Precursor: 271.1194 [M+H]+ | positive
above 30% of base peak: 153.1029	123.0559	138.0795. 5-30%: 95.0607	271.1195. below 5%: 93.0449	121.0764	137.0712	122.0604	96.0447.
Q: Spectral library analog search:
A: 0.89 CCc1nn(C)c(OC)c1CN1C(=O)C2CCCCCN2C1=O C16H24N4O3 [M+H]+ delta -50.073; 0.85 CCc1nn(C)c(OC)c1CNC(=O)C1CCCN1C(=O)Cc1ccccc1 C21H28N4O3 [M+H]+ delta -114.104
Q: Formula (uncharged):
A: C14H14N4O2
Q: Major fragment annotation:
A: 153.1029 C8H13N2O+; 138.0795 C7H10N2O+; 123.0559 C6H7N2O+
Q: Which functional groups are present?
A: amide, methoxy, nitrile, pyridine
Q: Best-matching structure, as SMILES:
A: CCN(C(=O)c1cc(C#N)c[nH]1)c1ccc(OC)nc1
Q: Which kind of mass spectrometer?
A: Bruker timsTOF Pro 2
Q: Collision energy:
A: 20/40/60 eV combined
Q: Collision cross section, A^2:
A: 168.4
